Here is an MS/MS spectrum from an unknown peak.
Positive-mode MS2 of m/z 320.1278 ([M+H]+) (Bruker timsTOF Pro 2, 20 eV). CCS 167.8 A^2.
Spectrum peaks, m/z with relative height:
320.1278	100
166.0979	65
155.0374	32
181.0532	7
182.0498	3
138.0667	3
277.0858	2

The [M+H]+ assignment implies a neutral mass of 320.1278 - 1.0073 = 319.1205 Da.
Mass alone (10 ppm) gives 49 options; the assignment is C15H18ClN5O, error +1.7 ppm, RDBE 9.
Observed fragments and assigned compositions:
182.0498 C8H9ClN3+, loss of C7H10N2O
181.0532 C9H10ClN2+, loss of C6H9N3O
166.0979 C8H12N3O+, loss of C7H7ClN2
155.0374 C7H8ClN2+, loss of C8H11N3O
138.0667 C6H8N3O+, loss of C9H11ClN2
Fragment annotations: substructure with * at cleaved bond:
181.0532 *CCN(CC*)c1ccc(Cl)cn1
138.0667 *N(*)c1nccn(CC)c1=O
What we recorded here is 3-[4-(5-chloropyridin-2-yl)piperazin-1-yl]-1-ethyl-1,2-dihydropyrazin-2-one, with formula C15H18ClN5O and SMILES CCn1ccnc(N2CCN(c3ccc(Cl)cn3)CC2)c1=O.
